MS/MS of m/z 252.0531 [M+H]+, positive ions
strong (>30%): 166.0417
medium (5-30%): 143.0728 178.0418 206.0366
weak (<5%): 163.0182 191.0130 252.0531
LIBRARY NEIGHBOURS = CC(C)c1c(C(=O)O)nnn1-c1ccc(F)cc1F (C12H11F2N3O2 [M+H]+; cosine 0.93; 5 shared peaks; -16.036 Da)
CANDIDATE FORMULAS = C11H10ClN3O2 (-1.3 ppm), C6H11Cl2N7 (+2.1 ppm), C8H13NO6S (-2.1 ppm), C6H7F2N5O4 (-3.1 ppm), C5H10F4N3O2P (+4.6 ppm); 10 CHNOPSFCl formulas within 5 ppm
FORMULA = C11H10ClN3O2
SMILES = CCc1c(C(=O)O)nnn1-c1cccc(Cl)c1
INSTRUMENT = Orbitrap ID-X
COLLISION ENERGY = 30% (normalized)
